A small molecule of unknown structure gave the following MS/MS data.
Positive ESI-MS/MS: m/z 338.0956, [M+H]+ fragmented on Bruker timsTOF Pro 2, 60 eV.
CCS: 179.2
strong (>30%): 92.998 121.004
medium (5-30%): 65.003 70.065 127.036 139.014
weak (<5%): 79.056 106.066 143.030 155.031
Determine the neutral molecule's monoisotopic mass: 337.0874. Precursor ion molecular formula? C15H14F2N3O4+. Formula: C15H13F2N3O4. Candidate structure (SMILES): O=C(O)c1cc(C(=O)N2CCC(Oc3cc(F)cc(F)c3)C2)n[nH]1.
